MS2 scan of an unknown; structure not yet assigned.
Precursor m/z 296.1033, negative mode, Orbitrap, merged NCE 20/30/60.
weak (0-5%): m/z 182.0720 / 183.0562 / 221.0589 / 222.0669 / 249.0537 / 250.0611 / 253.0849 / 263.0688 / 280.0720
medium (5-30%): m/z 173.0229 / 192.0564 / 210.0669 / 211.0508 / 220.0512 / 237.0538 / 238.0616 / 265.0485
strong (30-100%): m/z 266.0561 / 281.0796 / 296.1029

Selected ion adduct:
[M-H]-
What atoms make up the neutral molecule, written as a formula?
C16H15N3O3
Structure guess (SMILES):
O(C)c1cc2c(Nc3ccc(O)cc3)ncnc2cc1OC
Name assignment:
JANEX-1
